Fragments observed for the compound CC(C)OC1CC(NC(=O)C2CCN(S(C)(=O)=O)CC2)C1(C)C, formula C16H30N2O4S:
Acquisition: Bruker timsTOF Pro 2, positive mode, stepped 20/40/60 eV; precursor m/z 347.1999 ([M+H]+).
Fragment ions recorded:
strong (>30%): 81.071 [C6H9+] 99.081 [C6H11O+] 162.059 [C6H12NO2S+] 347.201 [C16H31N2O4S+]
medium (5-30%): 79.055 [C6H7+] 84.081 [C5H10N+] 108.012 [C2H6NO2S+] 141.128 [C9H17O+] 190.054 [C7H12NO3S+] 207.081 287.143 [C13H23N2O3S+]
weak (<5%): 77.040 [C6H5+] 82.066 [C5H8N+] 98.098 [C6H12N+] 158.155 [C9H20NO+]
